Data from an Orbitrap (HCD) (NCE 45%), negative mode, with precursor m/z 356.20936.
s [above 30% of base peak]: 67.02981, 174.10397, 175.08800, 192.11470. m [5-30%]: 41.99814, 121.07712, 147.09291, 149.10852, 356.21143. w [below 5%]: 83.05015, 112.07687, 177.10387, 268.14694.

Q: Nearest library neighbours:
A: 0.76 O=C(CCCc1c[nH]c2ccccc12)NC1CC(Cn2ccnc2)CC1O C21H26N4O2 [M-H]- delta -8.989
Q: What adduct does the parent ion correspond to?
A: [M-H]-
Q: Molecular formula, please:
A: C19H27N5O2
Q: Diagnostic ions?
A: 41.99814 = cyanate
Q: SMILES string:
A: O=C(CCc1n[nH]c2c1CCCC2)NC1CC(Cn2cccn2)CC1O
